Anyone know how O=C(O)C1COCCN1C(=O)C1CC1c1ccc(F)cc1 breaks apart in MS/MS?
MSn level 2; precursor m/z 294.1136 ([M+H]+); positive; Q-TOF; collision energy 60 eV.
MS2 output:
75.025	5
83.027	2
86.061	3
99.022	3
99.025	2
102.046	2
109.046	66
115.055	100
125.039	50
133.045	46
135.059	8
135.063	20
145.046	62
162.048	3
